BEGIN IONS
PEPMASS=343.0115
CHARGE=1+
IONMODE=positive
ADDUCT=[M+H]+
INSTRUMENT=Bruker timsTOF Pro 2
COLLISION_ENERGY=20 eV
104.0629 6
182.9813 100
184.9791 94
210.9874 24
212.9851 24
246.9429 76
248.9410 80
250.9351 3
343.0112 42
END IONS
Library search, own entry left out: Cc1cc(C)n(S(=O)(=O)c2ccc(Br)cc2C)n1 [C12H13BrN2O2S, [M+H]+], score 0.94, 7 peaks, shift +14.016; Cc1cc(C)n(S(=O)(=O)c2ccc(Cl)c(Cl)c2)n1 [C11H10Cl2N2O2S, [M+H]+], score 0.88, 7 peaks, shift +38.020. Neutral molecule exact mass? 342.0038. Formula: C13H15BrN2O2S. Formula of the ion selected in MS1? C13H16BrN2O2S+. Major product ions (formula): 246.9429 C8H8BrO2S+; 182.9813 C8H8Br+; 104.0629 C8H8+. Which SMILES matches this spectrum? Cc1cc(C)n(S(=O)(=O)c2cc(C)c(Br)cc2C)n1.
